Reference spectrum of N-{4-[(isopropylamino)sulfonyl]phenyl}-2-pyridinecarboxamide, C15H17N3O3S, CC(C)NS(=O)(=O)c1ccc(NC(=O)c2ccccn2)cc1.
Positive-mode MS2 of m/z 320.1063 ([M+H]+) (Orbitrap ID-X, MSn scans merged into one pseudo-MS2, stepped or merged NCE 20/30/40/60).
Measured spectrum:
51.023  0.15, 65.038  0.16, 78.034  0.24, 80.049  0.06, 92.049  0.17, 96.044  1.00, 105.045  0.20, 106.029  0.10,
107.060  0.05, 108.044  0.09, 124.039  0.41, 147.091  0.07, 155.027  0.06, 156.011  0.21, 180.068  0.04, 197.073  0.13,
260.049  0.11, 261.033  0.07, 302.096  0.25, 320.106  0.27
